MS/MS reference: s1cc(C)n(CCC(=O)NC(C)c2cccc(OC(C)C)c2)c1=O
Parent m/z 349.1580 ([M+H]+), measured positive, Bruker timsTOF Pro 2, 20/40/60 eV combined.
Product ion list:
<peaks>
	'187.055': 0.229
	'172.025': 0.044
	'170.028': 0.633 = C7H8NO2S+
	'163.113': 1.000 = C11H15O+
	'128.017': 0.029 = C5H6NOS+
	'121.065': 0.847 = C8H9O+
	'116.017': 0.142 = C4H6NOS+
	'103.054': 0.240 = C8H7+
	'93.070': 0.179 = C7H9+
	'91.055': 0.177 = C7H7+
	'77.039': 0.213 = C6H5+
</peaks>
